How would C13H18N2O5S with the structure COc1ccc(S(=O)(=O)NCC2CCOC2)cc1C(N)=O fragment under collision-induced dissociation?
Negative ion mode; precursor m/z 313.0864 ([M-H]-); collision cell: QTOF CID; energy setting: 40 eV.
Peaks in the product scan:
# DOMINANT
164.0385 [C5H10NO3S-] 184.0087 [C7H6NO3S-] 240.0711 [C11H14NO3S-]
# INTERMEDIATE
64.9710 [HO2S-] 77.9659 [NO2S-] 108.0223 120.0458 [C7H6NO-] 135.0337 [C7H5NO2-] 139.9936 [C6H4O2S-] 139.9967 155.9868 155.9904 170.9978 184.0046 270.0790 [C12H16NO4S-]
